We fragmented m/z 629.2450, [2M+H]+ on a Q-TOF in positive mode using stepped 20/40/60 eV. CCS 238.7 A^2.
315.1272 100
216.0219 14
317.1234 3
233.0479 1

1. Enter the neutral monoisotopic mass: 314.1186
2. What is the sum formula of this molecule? C18H19ClN2O
3. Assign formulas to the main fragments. 216.0219 C12H7ClNO+
4. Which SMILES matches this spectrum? CC1CCCCN1C(=O)c1cc(-c2ccccn2)ccc1Cl
